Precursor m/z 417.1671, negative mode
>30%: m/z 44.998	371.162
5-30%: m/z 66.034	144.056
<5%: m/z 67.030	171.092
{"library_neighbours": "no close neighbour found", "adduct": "[M+HCOO]-", "formula": "C21H20N6O", "neutral_losses": "CH2O2 (formic acid from the adduct) to 371.162", "smiles": "Cc1c(C(=O)NCc2ccc(-n3ccnc3)nc2)cnn1Cc1ccccc1", "instrument": "Orbitrap ID-X", "collision_energy": "merged NCE 15/20/60"}
